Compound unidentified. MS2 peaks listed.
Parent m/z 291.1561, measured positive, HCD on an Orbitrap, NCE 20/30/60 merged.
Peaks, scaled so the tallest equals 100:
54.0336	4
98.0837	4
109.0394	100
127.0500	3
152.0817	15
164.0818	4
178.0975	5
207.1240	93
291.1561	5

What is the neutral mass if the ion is [M+H]+? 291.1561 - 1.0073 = 290.1488 Da.
10 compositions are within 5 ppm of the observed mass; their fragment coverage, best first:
C13H18N6O2 -1.0 ppm, 100%
C8H19ClN10 +1.9 ppm, 56%
C10H19FN6O3 -5.0 ppm, 55%
Most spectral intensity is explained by C13H18N6O2; it sits at -1.0 ppm with RDBE 8.
Interpretation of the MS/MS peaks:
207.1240 C10H15N4O+, loss of C3H4N2O
178.0975 C9H12N3O+, loss of C4H7N3O
164.0818 C8H10N3O+, loss of C5H9N3O
152.0817 C7H10N3O+, loss of C6H9N3O
109.0394 C5H5N2O+, loss of C8H14N4O
98.0837 C5H10N2+, loss of C8H9N4O2
54.0336 C3H4N+, loss of C10H15N5O2
Explained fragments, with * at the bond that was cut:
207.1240 *CN1CCN(C(=O)c2ccnn2C)CC1
178.0975 *CCN(CC*)C(=O)c1ccnn1C
109.0394 *C(=O)c1ccnn1C
98.0837 *CN1CCN(*)CC1
Best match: C1CN(C(=O)c2ccnn2C)CCN1Cc1noc(C)n1 [C13H18N6O2]
